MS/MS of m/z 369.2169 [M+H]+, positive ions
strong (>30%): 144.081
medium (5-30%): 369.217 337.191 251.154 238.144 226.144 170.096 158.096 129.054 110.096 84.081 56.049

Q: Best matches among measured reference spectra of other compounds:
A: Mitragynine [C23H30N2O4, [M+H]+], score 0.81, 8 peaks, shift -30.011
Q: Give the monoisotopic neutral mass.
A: 368.2100
Q: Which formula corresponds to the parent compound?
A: C22H28N2O3
Q: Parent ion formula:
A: C22H29N2O3+
Q: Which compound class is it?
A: Corynanthean-type alkaloids
Q: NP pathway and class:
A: Alkaloids / Tryptophan alkaloids / Corynanthe type
Q: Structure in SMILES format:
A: [nH]1c2c(c3ccccc13)CCN1CC(CC)C(C(=COC)C(=O)OC)CC21
Q: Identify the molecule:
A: Hirsutine
Q: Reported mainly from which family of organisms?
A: Rubiaceae
Q: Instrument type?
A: Orbitrap ID-X
Q: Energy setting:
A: NCE 45%
